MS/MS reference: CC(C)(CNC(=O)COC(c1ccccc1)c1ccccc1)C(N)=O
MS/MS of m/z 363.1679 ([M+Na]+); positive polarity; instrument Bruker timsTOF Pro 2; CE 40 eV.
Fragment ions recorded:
strong (>30%): 167.0860 [C13H11+]
medium (5-30%): 363.1629 91.0537 [C7H7+] 197.0919 189.0360 152.0619
weak (<5%): 95.0493 [C6H7O+] 168.0840 109.0493 [C4H8NNaO+] 165.0700 [C13H9+] 197.0864
Collision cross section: 190.8
